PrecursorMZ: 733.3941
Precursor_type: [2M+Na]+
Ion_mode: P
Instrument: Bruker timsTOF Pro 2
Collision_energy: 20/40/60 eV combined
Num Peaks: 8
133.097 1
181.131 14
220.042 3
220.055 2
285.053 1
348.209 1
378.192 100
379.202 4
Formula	C19H25N5O2
Precursor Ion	C38H50N10NaO4+
Fragments	181.131 C8H18N2NaO+
Smiles	C1C(C)N(C(=O)Nc2cnc(-c3ccccc3)nc2)CCN1CC(C)O
Name	4-(2-hydroxypropyl)-2-methyl-N-(2-phenylpyrimidin-5-yl)piperazine-1-carboxamide
